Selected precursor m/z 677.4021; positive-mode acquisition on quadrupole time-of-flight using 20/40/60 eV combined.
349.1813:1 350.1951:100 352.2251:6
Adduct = [2M+Na]+
Formula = C18H25N5O
Precursor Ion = C36H50N10NaO2+
Fragments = 350.1951 C18H25N5NaO+
